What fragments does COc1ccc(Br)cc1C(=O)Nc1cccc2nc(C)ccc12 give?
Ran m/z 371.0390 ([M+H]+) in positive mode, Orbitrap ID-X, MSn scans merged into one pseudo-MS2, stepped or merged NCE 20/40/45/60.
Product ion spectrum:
130.0650	305
131.0728	479
158.0837	904
160.0756	347
185.0709	614
212.9546	322
356.0153	164
371.0387	999
